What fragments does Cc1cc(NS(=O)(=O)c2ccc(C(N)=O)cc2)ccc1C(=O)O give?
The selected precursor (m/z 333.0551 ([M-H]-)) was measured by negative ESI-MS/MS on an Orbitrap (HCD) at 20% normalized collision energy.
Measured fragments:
# big peaks
333.0545 [C15H13N2O5S-]
# mid-size peaks
246.0587 [C13H12NO2S-] 289.0648 [C14H13N2O3S-]
# small peaks
225.1026
